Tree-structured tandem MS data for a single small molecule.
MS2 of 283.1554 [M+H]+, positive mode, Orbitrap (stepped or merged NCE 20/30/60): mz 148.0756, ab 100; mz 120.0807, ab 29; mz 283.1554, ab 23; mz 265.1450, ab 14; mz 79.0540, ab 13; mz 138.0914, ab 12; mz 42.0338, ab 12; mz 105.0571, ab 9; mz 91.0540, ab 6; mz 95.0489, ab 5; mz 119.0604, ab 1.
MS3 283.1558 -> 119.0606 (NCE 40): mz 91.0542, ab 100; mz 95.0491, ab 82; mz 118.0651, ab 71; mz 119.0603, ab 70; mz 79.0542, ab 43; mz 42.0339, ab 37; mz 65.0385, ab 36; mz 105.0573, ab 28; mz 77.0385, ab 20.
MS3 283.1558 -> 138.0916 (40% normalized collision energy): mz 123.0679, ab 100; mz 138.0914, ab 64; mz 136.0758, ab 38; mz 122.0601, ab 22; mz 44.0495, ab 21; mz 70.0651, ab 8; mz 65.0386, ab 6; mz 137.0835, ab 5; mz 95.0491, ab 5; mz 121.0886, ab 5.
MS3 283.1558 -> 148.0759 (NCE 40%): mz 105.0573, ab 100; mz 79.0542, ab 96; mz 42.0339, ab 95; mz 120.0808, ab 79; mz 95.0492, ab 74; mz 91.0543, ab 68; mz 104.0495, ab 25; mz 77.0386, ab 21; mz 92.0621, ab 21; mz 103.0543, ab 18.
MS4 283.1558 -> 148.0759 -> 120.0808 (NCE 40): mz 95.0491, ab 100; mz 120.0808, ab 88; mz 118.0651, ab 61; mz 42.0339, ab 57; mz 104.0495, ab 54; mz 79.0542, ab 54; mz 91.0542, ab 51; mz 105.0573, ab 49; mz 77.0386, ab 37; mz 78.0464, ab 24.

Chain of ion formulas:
C16H19N4O+ -(C9H12N2O)-> C7H7N2+
C16H19N4O+ -(C7H9N3)-> C9H10NO+ -(CO)-> C8H10N+
FORMULA: C16H18N4O
SMILES: CN(C)c1cccc(C(=O)Nc2nccnc2C2CC2)c1
